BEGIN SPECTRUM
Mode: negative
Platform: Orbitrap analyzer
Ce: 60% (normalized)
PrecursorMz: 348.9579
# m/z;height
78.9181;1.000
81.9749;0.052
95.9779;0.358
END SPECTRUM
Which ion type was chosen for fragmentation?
[M-H]-
Which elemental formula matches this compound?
C10H9BrF2N4OS
Resolved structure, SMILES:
Cc1cc(C(F)F)nn1CC(=O)Nc1ncc(Br)s1
